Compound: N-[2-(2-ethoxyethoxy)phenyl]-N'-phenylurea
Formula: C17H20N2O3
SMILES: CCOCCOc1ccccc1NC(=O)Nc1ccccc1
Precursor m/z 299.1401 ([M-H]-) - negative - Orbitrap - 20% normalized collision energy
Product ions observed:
    Peak m/z    Abundance          ion
======================================
     43.0184        0.055       C2H3O-
     92.0499        1.000       C6H6N-
    107.0370        0.029      C6H5NO-
    108.0448        0.392      C6H6NO-
    134.0604        0.707      C8H8NO-
    180.1021        0.332   C10H14NO2-
